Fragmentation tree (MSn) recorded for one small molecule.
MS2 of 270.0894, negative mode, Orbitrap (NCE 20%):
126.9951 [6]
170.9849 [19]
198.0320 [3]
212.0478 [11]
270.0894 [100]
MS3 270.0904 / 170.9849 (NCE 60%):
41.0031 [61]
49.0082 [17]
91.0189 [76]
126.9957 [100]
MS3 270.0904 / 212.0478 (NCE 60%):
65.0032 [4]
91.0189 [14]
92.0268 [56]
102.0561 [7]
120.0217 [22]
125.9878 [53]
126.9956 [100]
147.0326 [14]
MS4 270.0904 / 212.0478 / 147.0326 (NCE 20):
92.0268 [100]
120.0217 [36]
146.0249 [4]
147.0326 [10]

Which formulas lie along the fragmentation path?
C13H17ClNO3-, minus C3H6O gives C10H11ClNO2-, minus C2H6Cl gives C8H5NO2-
ADDUCT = [M-H]-
FORMULA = C13H18ClNO3
SMILES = CCN(CC(C)(C)O)C(=O)c1cc(Cl)ccc1O
